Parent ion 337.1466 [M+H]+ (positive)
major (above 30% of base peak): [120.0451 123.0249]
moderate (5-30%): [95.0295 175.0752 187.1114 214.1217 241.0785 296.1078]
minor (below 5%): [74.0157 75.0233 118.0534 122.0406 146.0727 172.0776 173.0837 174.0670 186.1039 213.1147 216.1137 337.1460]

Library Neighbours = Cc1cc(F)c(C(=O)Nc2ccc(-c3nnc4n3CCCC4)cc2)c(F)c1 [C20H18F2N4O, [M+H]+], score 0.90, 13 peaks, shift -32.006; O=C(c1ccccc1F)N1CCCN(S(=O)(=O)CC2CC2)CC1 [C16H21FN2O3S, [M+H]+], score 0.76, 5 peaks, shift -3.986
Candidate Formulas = C19H17FN4O (+2.0 ppm), C16H23F3O2S (+6.7 ppm), C15H23ClF2N2O2 (-6.8 ppm); 58 CHNOPSFCl formulas within 10 ppm
Formula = C19H17FN4O
Precursor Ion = C19H18FN4O+
Fragments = 123.0249 C7H4FO+, 120.0451 C7H6NO+, 95.0295 C6H4F+
Smiles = O=C(Nc1ccc(-c2nnc3n2CCCC3)cc1)c1ccccc1F
Instrument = Bruker timsTOF Pro 2
Collision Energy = 60 eV
Ccs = 184.9
